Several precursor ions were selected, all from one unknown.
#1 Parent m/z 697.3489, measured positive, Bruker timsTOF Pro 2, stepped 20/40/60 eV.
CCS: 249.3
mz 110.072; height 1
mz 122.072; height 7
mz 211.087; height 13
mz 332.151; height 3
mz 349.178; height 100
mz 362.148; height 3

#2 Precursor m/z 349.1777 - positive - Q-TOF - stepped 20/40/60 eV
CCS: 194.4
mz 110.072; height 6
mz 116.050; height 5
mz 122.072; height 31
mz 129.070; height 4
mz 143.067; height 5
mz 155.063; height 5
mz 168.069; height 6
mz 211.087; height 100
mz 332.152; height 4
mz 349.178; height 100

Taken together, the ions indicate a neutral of 348.1708 from 697.3489 as [2M+H]+; 348.1704 from 349.1777 as [M+H]+.
Top-ranked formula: C19H20N6O. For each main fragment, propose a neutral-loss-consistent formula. from the [2M+H]+ precursor, 349.178 C19H21N6O+; 211.087 C13H11N2O+; 122.072 C6H8N3+. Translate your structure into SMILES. O=C(NCc1nnc2n1CCC2)c1cc(C2CC2)nn1-c1ccccc1.
